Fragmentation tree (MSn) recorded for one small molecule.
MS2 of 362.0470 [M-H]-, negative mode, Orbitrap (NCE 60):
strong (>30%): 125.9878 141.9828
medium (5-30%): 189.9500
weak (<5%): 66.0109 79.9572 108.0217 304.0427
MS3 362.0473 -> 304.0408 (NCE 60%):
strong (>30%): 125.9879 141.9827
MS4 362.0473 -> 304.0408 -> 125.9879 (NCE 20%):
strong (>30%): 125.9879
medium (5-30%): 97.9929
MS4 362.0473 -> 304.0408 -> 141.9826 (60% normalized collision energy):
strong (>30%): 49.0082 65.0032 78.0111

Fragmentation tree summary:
C14H17ClNO6S- -(C2H2O2)-> C12H15ClNO4S- -(C6H12NO3S)-> C6H3ClO-
Anyone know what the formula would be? C14H18ClNO6S
What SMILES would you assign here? COC1CC(N(C)S(=O)(=O)c2ccc(OCC(=O)O)c(Cl)c2)C1
